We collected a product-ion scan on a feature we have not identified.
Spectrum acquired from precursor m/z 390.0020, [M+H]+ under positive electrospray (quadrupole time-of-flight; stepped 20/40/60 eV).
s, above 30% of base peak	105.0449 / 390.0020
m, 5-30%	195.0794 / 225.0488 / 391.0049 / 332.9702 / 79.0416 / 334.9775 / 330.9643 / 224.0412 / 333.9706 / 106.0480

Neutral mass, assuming [M+H]+: 390.0020 - 1.0073 = 388.9947 Da.
The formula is C15H12BrN5OS (+0.3 ppm, RDBE 12).
Product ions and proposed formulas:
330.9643 C13H8BrN4S+, loss of C2H5NO
79.0416 C5H5N+, loss of C10H8BrN4OS
Suggested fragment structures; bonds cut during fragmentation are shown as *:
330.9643 *Sc1nnc(-c2ccncc2)n1-c1ccc(Br)cc1
79.0416 *c1ccncc1
Structure: NC(=O)CSc1nnc(-c2ccncc2)n1-c1ccc(Br)cc1 (C15H12BrN5OS).
